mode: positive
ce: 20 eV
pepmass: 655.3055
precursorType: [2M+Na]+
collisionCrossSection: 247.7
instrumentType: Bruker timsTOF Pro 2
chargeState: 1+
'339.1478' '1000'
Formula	C18H21FN2O2
Fragments	339.1478 C18H21FN2NaO2+
